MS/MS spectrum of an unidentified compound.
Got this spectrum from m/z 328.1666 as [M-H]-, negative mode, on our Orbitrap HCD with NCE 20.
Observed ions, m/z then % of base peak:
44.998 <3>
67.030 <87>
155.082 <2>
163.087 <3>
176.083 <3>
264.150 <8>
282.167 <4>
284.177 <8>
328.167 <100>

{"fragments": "284.177 C17H22N3O-; 264.150 C17H18N3-; 67.030 C3H3N2-", "neutral_losses": "CO2 (carbon dioxide) to 284.177", "formula": "C18H23N3O3", "rdbe": "9", "groups": "carboxylic acid; alcohol; secondary amine; benzene ring; pyrazole", "smiles": "Cc1ccccc1CNC1CC(Cn2cc(C(=O)O)cn2)CC1O"}
